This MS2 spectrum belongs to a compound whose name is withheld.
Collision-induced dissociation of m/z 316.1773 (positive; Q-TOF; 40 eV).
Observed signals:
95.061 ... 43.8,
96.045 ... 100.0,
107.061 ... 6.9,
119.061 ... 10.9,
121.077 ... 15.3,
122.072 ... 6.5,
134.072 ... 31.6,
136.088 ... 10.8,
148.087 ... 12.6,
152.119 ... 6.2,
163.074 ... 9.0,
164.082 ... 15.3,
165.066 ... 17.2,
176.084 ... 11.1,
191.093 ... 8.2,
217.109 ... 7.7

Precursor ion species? [M+H]+
Composition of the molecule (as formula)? C16H21N5O2
SMILES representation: Cc1cc(CNC2CC(=O)N(C3CC3)C2c2ccnn2C)on1
